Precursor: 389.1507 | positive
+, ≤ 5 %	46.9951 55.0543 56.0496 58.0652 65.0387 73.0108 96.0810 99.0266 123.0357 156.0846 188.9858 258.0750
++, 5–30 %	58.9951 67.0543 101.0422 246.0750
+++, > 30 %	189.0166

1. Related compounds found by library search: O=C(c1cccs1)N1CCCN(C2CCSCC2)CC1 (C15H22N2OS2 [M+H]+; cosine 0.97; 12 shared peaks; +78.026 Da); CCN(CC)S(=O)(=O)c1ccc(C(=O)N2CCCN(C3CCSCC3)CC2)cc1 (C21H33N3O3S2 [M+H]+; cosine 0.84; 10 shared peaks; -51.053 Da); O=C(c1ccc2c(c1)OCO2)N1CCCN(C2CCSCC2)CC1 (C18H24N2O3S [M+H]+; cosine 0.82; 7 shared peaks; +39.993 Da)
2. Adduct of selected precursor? [M+H]+
3. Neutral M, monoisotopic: 388.1432
4. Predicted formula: C18H23F3N2O2S
5. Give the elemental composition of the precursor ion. C18H24F3N2O2S+
6. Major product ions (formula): 101.0422 C5H9S+, 67.0543 C5H7+, 58.9951 C2H3S+
7. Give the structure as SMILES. O=C(c1ccc(OC(F)(F)F)cc1)N1CCCN(C2CCSCC2)CC1
8. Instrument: Orbitrap ID-X
9. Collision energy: NCE 60
